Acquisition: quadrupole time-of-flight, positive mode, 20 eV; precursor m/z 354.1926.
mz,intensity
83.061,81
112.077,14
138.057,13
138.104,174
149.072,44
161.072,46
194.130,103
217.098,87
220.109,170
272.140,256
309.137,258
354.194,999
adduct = [M+H]+
neutral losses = C2H7N (dimethylamine or ethylamine) to 309.137
formula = C19H23N5O2
smiles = CCN1C(=O)CC(C(=O)Nc2cccnc2C2CC2)C1c1nccn1C
